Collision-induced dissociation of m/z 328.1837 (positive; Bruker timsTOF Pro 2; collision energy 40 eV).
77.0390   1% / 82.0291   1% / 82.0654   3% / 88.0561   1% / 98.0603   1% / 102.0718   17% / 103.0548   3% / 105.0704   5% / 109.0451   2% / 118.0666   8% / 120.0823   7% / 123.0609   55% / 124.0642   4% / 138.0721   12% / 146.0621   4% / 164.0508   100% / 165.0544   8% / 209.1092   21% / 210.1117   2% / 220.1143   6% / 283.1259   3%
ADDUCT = [M+H]+
CANDIDATE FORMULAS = C16H23F2N3O2 (+1.8 ppm), C11H24ClF2N7 (+4.4 ppm), C11H21F4N7 (-9.3 ppm); 28 CHNOPSFCl formulas within 10 ppm
FORMULA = C16H23F2N3O2
PRECURSOR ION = C16H24F2N3O2+
RDBE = 6
NAME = N-({3-[(dimethylamino)methyl]-4-fluorophenyl}methyl)-4-fluoro-2-(hydroxymethyl)pyrrolidine-1-carboxamide
SMILES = CN(C)Cc1cc(CNC(=O)N2CC(F)CC2CO)ccc1F
